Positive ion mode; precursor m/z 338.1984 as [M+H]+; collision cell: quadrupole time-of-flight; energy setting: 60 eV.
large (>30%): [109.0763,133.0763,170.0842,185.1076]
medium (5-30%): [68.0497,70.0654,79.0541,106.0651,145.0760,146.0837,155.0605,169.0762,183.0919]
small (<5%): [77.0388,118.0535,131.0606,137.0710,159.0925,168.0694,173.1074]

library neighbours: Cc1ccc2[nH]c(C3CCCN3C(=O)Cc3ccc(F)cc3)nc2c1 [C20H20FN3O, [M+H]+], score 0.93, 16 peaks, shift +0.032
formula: C19H23N5O
precursor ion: C19H24N5O+
fragments: 185.1076 C12H13N2+, 170.0842 C11H10N2+, 169.0762 C11H9N2+, 133.0763 C8H9N2+, 109.0763 C6H9N2+
diagnostic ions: 70.0654 = pyrrolinium (proline/pyrrolidine immonium)
groups: amide, benzene ring, pyrrolidine, imidazole, pyrazole
smiles: Cc1ccc2[nH]c(C3CCCN3C(=O)Cc3c(C)n[nH]c3C)nc2c1
